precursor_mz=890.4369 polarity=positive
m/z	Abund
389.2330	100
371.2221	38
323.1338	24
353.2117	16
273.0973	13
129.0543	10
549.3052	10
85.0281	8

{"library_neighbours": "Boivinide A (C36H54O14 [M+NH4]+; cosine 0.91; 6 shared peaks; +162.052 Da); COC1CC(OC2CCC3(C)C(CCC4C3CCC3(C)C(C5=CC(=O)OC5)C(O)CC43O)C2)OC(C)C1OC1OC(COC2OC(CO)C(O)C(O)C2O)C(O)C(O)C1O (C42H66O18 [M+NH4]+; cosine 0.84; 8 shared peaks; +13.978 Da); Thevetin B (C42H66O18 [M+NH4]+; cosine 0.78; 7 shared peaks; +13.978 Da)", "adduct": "[M+NH4]+", "neutral_mass": "872.4042", "formula": "C42H64O19", "fragments": "389.2330 C23H33O5+, 371.2221 C23H31O4+, 353.2117 C23H29O3+", "class": "Lipids and lipid-like molecules > Steroids and steroid derivatives > Steroid lactones", "np_class": "Terpenoids; Steroids", "groups": "lactone, aldehyde, alcohol, methoxy, glycoside, steroid-type tetracycle", "smiles": "COC1C(O)C(OC2CCC3(C=O)C(CCC4C3CCC3(C)C(C5=CC(=O)OC5)CCC43O)C2)OC(C)C1OC1OC(COC2OC(CO)C(O)C(O)C2O)C(O)C(O)C1O", "name": "Thevetin A", "main_family": "Apocynaceae", "instrument": "Orbitrap ID-X", "collision_energy": "NCE 15"}
